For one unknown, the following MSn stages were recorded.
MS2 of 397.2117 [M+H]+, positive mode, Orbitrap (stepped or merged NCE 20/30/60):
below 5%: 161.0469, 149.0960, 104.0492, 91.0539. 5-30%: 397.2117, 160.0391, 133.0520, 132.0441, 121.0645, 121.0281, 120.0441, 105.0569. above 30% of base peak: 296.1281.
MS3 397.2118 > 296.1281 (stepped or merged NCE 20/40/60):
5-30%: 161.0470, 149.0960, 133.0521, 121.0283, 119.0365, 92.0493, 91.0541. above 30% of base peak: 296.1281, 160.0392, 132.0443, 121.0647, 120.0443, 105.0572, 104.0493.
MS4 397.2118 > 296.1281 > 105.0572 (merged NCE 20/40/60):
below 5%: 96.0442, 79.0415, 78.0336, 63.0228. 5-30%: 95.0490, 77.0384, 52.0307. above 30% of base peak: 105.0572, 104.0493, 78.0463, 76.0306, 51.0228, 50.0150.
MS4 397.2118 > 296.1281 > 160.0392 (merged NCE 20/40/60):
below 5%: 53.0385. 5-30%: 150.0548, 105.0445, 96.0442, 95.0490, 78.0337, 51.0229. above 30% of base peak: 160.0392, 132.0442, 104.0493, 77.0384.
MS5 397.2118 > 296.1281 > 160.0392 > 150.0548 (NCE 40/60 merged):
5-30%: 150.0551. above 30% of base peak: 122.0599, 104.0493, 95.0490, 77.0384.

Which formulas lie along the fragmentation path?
C23H29N2O4+ -(C5H11NO)-> C18H18NO3+ -(C11H11O3)-> C7H7N+
C23H29N2O4+ -(C5H11NO)-> C18H18NO3+ -(C9H12O)-> C9H6NO2+
{"formula": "C23H28N2O4", "smiles": "c1(C(C)C)ccccc1OCC(=O)Nc1ccc(C(=O)NCC2CCCO2)cc1", "name": "4-{[(2-isopropylphenoxy)acetyl]amino}-N-(tetrahydro-2-furanylmethyl)benzamide"}
